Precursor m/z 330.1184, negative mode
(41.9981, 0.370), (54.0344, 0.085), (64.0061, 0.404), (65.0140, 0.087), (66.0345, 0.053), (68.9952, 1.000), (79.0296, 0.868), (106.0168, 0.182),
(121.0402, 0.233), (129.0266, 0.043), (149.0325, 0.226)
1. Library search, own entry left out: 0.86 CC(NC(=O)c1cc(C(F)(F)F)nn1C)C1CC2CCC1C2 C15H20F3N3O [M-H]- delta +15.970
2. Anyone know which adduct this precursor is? [M-H]-
3. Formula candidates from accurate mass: C13H16F3N5O2 (+0.2 ppm), C8H22FN7O2S2 (-1.1 ppm), C11H21N7OS2 (+2.3 ppm), C16H15F2N5O (+3.7 ppm), C10H18ClN9O2 (-4.6 ppm); 27 CHNOPSFCl formulas within 5 ppm
4. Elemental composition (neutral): C13H16F3N5O2
5. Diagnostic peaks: 41.9981 = cyanate
6. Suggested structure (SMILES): O=C(NCc1cc(C(F)(F)F)nn1C)C(OC)c1cnn(C)c1
7. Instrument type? Orbitrap ID-X
8. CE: NCE 60
